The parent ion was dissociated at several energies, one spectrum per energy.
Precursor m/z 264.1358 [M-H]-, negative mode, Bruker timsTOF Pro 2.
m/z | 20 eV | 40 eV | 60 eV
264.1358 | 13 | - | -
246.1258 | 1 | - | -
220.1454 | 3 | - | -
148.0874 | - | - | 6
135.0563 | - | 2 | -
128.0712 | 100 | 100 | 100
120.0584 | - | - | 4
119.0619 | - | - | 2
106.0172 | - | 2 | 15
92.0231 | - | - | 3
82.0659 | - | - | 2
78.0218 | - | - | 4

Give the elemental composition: C13H19N3O3. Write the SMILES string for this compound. CCn1cc(CC(=O)N2CCCCC2C(=O)O)cn1. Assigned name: (2R)-1-[2-(1-ethyl-1H-pyrazol-4-yl)acetyl]piperidine-2-carboxylic acid.
